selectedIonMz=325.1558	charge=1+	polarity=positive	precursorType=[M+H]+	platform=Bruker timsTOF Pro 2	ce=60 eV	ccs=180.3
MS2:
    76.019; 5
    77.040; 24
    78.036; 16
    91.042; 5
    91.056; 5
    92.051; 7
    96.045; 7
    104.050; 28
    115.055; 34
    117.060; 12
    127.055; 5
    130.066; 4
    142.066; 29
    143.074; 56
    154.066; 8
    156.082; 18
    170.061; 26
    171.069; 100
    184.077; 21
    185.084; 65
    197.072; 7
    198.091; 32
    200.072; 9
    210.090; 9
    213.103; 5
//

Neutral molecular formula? C19H20N2O3. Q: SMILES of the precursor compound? O=C(c1ccnc(Oc2ccccc2)c1)N1CCOCC1C1CC1.
